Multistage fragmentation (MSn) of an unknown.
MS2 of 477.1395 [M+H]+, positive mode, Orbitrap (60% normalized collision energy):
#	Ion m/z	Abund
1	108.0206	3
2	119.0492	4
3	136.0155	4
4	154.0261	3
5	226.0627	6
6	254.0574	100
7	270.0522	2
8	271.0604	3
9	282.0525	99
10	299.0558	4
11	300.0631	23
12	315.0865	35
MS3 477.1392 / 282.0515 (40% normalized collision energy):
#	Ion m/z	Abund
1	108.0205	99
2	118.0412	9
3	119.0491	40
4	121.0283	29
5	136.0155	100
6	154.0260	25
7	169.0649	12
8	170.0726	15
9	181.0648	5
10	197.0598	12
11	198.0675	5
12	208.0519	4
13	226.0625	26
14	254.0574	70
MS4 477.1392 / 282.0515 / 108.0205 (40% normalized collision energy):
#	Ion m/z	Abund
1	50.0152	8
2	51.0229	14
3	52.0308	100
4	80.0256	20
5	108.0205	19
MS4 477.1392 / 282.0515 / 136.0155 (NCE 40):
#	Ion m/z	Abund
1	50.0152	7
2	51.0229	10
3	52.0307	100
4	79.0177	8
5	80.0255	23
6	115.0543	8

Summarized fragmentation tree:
C23H25O11+, minus C7H15O6 gives C16H10O5+, minus C10H6O3 gives C6H4O2+
formula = C23H24O11
name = Cirsimarin
smiles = c1cc(OC2OC(CO)C(O)C(O)C2O)ccc1-c1cc(=O)c2c(O)c(OC)c(OC)cc2o1
reported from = Microtea debilis, Cirsium rhinoceros, among others
